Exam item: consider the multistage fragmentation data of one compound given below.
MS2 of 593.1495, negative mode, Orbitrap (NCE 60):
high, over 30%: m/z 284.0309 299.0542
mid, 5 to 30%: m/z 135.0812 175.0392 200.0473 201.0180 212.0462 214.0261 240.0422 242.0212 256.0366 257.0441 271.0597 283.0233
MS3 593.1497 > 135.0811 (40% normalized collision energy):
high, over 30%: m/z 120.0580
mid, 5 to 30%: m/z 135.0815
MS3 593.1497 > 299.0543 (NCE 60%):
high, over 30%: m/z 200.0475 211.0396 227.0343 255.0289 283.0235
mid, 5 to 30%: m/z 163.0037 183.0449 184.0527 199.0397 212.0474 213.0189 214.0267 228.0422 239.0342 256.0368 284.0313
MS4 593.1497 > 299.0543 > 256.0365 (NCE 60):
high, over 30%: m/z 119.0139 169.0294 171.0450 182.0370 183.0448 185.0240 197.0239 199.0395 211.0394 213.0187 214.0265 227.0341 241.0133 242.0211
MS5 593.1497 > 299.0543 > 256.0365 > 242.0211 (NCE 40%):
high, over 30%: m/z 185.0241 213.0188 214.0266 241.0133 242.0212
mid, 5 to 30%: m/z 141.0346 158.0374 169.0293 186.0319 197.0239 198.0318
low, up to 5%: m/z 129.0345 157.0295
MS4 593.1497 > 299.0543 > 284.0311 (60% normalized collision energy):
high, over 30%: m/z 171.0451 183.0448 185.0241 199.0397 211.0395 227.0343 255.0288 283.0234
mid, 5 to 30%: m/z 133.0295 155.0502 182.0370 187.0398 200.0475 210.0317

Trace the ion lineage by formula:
C27H29O15- -(C11H18O9)-> C16H11O6- -(C2H3O)-> C14H8O5- -(CH2)-> C13H6O5-
C27H29O15- -(C11H18O9)-> C16H11O6- -(CH3)-> C15H8O6-
Which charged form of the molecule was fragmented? [M-H]-
Suggest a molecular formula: C27H30O15
Which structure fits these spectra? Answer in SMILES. COc1cc(OC2OC(COC3OCC(O)(CO)C3O)C(O)C(O)C2O)c2c(-c3ccc(O)c(O)c3)cc(=O)oc2c1
